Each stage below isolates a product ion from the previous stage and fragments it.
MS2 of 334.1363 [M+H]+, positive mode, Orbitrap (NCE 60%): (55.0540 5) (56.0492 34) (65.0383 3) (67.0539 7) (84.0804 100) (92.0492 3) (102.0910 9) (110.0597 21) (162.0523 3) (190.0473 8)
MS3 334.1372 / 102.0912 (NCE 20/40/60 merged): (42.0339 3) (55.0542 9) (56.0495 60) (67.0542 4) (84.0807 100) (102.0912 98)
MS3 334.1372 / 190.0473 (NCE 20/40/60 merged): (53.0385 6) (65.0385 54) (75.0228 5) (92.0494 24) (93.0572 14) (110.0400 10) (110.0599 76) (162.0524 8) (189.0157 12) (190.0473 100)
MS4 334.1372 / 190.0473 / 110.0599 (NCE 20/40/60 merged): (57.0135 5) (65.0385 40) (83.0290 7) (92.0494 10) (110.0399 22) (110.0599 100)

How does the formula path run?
C14H19F3N3O3+, minus C9H7F3N2O2 gives C5H12NO+
C14H19F3N3O3+, minus C6H12N2O2 gives C8H7F3NO+
Anyone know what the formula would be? C14H18F3N3O3
In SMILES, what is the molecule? c1cnc(OCC(F)(F)F)c(CNC(=O)N2CCCC(O)C2)c1
